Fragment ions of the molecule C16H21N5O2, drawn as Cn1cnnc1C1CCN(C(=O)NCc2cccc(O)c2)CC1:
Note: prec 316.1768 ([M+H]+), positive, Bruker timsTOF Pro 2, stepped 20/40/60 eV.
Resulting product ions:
idx|ProductMz|Height
1|82.0654|3
2|107.0499|7
3|122.0718|8
4|123.0800|7
5|134.0719|3
6|136.0874|3
7|150.1033|20
8|167.1300|10
9|193.1095|100
10|316.1773|29
CCS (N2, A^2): 169.5
